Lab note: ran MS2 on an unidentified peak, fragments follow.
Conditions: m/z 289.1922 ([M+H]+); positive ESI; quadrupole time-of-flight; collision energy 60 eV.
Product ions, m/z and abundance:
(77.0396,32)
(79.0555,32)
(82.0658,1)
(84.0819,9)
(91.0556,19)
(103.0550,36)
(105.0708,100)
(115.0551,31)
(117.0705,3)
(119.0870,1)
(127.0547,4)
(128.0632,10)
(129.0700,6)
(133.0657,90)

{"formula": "C17H24N2O2", "smiles": "C1Cc2ccccc2C(CC(=O)N2CCCC2CNC)O1", "name": "2-(3,4-dihydro-1H-2-benzopyran-1-yl)-1-{2-[(methylamino)methyl]pyrrolidin-1-yl}ethan-1-one"}
